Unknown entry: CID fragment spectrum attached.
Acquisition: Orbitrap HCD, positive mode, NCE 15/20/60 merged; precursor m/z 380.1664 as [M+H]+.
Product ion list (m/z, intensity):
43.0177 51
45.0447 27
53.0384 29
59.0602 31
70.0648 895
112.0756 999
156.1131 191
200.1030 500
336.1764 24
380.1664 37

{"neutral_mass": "379.1591", "precursor_ion": "C14H26N3O9+", "fragments": "200.1030 C8H14N3O3+, 156.1131 C7H14N3O+, 112.0756 C6H10NO+, 70.0648 C4H8N+, 59.0602 C2H7N2+, 43.0177 C2H3O+", "formula": "C14H25N3O9", "rdbe": "4", "class": "Carbohydrates and carbohydrate conjugates", "groups": "carboxylic acid, alcohol, primary amine", "smiles": "CC1OC(OC2C(O)C(O)C(O)C(O)C2O)C(N)CC1N=C(N)C(=O)O", "name": "Kasuminl", "main_genus": "Streptomyces"}
